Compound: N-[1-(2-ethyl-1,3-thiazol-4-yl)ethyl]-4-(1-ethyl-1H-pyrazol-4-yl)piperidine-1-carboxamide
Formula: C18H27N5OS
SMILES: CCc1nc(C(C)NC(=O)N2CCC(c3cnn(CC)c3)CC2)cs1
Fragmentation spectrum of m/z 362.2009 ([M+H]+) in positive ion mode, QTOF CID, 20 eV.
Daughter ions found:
362.202  19, 223.156  10, 206.129  9, 183.059  77, 180.150  100,
140.053  76
Ion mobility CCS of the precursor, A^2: 194.5
